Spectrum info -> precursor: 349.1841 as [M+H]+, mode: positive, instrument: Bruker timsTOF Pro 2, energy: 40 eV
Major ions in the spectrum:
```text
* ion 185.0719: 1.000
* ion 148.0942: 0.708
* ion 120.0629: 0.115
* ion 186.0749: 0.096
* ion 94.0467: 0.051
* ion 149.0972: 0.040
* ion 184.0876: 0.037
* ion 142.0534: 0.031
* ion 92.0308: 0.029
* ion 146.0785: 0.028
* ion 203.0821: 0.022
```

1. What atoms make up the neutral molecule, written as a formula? C18H22F2N4O
2. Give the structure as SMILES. Cc1cc(C(=O)NC2CCN(CC(F)F)CC2)nn1-c1ccccc1
